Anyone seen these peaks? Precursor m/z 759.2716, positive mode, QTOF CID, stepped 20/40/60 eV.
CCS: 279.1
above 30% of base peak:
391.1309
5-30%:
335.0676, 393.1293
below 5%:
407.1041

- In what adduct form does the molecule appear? [2M+Na]+
- Elemental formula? C17H24N2O5S
